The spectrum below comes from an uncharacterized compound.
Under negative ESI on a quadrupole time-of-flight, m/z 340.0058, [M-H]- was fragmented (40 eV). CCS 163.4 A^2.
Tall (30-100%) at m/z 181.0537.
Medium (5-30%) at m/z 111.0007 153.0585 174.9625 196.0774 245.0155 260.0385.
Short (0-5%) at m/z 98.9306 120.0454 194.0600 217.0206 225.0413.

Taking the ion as [M-H]-, the neutral mass is 340.0058 + 1.0073 = 341.0131 Da.
Elemental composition C14H12ClNO5S (+1.8 ppm, RDBE 9), picked from 108 formulas within 10 ppm.
Annotated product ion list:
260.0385 C13H10NO3S-, loss of CHClO2
245.0155 C12H7NO3S-, loss of C2H4ClO2
174.9625 C6H4ClO2S-, loss of C8H7NO3
120.0454 C7H6NO-, loss of C7H5ClO4S
111.0007 C6H4Cl-, loss of C8H7NO5S
Formula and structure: C14H12ClNO5S; CN(c1cccc(O)c1)S(=O)(=O)c1ccc(C(=O)O)cc1Cl
